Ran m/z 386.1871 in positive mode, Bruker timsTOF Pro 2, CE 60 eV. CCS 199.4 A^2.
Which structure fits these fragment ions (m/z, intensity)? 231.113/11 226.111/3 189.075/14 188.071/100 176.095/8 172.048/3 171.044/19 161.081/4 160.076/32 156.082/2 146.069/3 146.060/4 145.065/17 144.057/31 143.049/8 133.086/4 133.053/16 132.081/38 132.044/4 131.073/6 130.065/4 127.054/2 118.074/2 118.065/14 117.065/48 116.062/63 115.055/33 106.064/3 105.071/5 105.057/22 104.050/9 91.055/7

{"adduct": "[M+H]+", "formula": "C24H23N3O2", "smiles": "O=C1CCCc2cc(C(=O)N3CCn4cccc4C3c3ccccc3)ccc2N1"}
